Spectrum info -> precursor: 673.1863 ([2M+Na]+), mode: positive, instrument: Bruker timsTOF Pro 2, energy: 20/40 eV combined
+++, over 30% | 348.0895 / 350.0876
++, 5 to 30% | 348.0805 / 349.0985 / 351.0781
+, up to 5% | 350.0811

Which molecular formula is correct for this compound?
C18H16ClN3O
